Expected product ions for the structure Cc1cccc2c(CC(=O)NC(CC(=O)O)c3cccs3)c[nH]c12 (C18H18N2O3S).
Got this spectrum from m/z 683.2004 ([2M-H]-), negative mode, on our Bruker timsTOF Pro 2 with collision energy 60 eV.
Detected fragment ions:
109.012:9 126.037:11 130.066:7 170.028:100 170.064:7 187.088:12 341.096:8
Collision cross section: 245.9
